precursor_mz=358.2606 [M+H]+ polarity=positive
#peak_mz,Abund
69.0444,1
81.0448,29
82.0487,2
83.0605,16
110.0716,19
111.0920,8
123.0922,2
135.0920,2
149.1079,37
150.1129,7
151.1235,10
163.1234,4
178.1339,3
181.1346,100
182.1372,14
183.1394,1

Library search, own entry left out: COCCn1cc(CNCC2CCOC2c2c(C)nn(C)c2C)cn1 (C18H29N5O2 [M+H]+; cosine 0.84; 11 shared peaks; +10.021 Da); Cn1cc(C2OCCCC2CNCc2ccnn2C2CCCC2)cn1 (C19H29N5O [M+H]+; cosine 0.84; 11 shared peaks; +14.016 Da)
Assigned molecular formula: C20H31N5O
PRECURSOR_FORMULA: C20H32N5O+
Write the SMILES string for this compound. Cc1nn(C)c(C)c1C1OCCC1CNCc1ccnn1C1CCCC1
Chemical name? [(1-cyclopentyl-1H-pyrazol-5-yl)methyl]({[(2S,3R)-2-(1,3,5-trimethyl-1H-pyrazol-4-yl)oxolan-3-yl]methyl})amine
MS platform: Bruker timsTOF Pro 2
Energy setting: 40 eV
CCS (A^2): 181.8
